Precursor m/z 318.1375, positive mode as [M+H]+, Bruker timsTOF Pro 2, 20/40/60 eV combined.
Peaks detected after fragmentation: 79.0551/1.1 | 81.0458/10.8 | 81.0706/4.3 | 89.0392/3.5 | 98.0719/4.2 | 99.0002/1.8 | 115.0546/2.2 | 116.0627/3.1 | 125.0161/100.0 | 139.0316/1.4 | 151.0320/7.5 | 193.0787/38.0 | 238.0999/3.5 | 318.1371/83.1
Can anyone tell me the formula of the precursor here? C17H21ClN3O+. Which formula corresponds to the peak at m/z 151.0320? C9H8Cl+. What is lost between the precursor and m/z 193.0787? C5H7N3O. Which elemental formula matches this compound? C17H20ClN3O. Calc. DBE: 9. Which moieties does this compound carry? amide, benzene ring, imidazole, aryl chloride. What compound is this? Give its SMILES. O=C(NCc1ncc[nH]1)C1(c2cccc(Cl)c2)CCCCC1. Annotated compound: 1-(3-chlorophenyl)-N-[(1H-imidazol-2-yl)methyl]cyclohexane-1-carboxamide.
